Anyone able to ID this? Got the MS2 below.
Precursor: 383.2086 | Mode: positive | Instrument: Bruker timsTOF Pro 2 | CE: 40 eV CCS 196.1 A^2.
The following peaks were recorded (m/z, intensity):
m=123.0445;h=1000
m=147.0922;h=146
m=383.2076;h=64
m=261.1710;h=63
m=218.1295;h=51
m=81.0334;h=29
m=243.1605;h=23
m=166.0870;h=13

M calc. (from [M+H]+): 383.2086 - 1.0073 = 382.2013 Da
With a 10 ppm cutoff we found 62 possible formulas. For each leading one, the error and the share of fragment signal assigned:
C14H26N10OS +0.4 ppm, 100%
C18H27FN4O4 -0.8 ppm, 100%
C19H31N2O4P -2.1 ppm, 100%
C21H26N4O3 +2.2 ppm, 100%
Parsimony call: C21H26N4O3 (+2.2 ppm, RDBE 11) beats C14H26N10OS, which covers the fragments equally but needs more heteroatom kinds.
Main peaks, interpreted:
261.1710 C14H21N4O+, loss of C7H6O2
218.1295 C12H16N3O+, loss of C9H11NO2
147.0922 C9H11N2+, loss of C12H16N2O3
123.0445 C7H7O2+, loss of C14H20N4O
Putative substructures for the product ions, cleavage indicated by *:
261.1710 *N1CCN(C(=O)c2cc(N3CCCC3)ccn2)CC1
147.0922 *c1cc(N2CCCC2)ccn1
123.0445 *C(=O)c1cc(C)oc1C
Everything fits 1-(2,5-dimethylfuran-3-carbonyl)-4-[4-(pyrrolidin-1-yl)pyridine-2-carbonyl]piperazine, C21H26N4O3, SMILES Cc1cc(C(=O)N2CCN(C(=O)c3cc(N4CCCC4)ccn3)CC2)c(C)o1.
